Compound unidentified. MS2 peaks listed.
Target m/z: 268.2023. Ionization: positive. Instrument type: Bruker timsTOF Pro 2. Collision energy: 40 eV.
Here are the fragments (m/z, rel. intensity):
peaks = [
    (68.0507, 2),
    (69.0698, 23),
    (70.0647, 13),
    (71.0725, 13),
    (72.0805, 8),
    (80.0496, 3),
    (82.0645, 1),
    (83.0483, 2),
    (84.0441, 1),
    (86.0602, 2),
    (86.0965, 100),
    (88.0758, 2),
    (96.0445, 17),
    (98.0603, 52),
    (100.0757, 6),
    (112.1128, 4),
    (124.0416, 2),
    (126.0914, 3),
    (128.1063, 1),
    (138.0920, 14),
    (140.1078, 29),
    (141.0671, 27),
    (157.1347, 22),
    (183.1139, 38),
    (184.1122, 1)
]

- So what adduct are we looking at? [M+H]+
- State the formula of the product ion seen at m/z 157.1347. C8H17N2O+
- Product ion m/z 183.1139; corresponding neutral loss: C5H11N
- What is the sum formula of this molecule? C14H25N3O2
- Structure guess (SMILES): CCCN1CC(CNC(=O)NC2CC2(C)C)CC1=O
